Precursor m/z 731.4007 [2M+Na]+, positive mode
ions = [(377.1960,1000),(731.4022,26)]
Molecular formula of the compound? C20H26N4O2. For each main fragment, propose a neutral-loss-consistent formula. 377.1960 C20H26N4NaO2+. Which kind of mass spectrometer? Bruker timsTOF Pro 2. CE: stepped 20/40/60 eV. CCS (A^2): 287.3.
